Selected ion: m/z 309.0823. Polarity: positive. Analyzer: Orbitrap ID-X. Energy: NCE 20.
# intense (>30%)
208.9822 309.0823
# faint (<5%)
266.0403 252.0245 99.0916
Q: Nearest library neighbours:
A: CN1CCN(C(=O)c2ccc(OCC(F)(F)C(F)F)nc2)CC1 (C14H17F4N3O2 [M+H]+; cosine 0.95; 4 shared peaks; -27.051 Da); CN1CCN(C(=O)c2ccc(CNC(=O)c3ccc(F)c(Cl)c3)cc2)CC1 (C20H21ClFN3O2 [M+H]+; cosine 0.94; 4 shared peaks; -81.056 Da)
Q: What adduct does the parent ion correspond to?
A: [M+H]+
Q: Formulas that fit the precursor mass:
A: C15H17ClN2OS (0.0 ppm), C8H16F3N2O5P (+0.4 ppm), C7H12F4N4O5 (+2.1 ppm), C12H15ClF2N2O3 (+3.6 ppm); 30 CHNOPSFCl formulas within 5 ppm
Q: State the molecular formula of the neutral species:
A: C15H17ClN2OS
Q: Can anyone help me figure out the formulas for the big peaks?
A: 266.0403 C13H13ClNOS+; 208.9822 C10H6ClOS+
Q: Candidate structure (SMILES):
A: Cc1ccc2c(Cl)c(C(=O)N3CCN(C)CC3)sc2c1
